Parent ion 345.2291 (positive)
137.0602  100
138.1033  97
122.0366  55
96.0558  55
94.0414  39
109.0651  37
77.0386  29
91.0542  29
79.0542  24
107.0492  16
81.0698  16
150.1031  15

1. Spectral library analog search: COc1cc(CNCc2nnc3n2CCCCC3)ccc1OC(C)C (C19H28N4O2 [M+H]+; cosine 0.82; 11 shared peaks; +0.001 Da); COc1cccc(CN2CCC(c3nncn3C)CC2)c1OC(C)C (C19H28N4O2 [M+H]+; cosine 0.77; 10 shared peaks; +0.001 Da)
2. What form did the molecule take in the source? [M+H]+
3. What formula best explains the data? C19H28N4O2
4. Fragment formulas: 138.1033 C7H12N3+, 137.0602 C8H9O2+, 96.0558 C4H6N3+
5. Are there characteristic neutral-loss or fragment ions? 91.0542 = benzyl/tropylium; 77.0386 = phenyl
6. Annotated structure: C(C)(C)Oc1c(CNCc2nnc3n2CCCCC3)cccc1OC
7. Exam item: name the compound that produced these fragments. {[3-methoxy-2-(propan-2-yloxy)phenyl]methyl}({5H,6H,7H,8H,9H-[1,2,4]triazolo[4,3-a]azepin-3-yl}methyl)amine
8. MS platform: Bruker timsTOF Pro 2
9. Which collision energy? 60 eV
10. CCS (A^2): 179.1
